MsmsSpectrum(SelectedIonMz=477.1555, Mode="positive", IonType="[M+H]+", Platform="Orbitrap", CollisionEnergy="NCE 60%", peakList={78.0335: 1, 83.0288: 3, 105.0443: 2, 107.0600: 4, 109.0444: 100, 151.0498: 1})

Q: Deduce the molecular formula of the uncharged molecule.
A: C25H21FN4O5
Q: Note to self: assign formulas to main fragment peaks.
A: 109.0444 C7H6F+
Q: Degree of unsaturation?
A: 17
Q: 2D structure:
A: CCOC(=O)c1ccccc1NC(=O)Cn1c(=O)n(Cc2ccc(F)cc2)c(=O)c2ncccc21
